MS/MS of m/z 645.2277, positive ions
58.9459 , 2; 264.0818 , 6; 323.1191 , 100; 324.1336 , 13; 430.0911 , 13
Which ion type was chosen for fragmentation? [2M+H]+. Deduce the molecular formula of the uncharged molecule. C14H18N4O3S. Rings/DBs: 8. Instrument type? Bruker timsTOF Pro 2. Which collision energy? 20 eV. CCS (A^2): 234.0.
